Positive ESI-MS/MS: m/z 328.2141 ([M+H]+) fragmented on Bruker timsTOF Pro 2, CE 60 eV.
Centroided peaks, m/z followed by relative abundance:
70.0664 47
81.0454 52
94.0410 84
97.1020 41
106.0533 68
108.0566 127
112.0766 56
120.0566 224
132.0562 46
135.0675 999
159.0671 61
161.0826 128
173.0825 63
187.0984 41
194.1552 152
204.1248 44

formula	C18H25N5O
smiles	O=C(CC1CCCCC1)N1CCC(Nc2ccc3nccn3n2)C1
